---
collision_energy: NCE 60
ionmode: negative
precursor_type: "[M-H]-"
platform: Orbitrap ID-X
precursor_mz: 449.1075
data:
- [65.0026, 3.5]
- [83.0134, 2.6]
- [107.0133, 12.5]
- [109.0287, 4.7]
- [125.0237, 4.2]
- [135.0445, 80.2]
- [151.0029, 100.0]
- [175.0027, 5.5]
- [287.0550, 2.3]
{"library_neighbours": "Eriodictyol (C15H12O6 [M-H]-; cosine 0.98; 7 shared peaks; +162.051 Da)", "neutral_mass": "450.1162", "formula": "C21H22O11", "rdbe": "11", "class": "Flavonoid glycosides", "np_class": "Shikimates and Phenylpropanoids / Flavonoids / Flavanones", "groups": "ketone; phenol; alcohol; glycoside; benzene ring", "name": "Eriodictyol-7-O-glucoside", "smiles": "OC1C(O)C(CO)OC(Oc2cc(O)c3c(c2)OC(c2ccc(O)c(O)c2)CC3=O)C1O", "reported_from": "Viscum coloratum, Viscum articulatum, among others"}
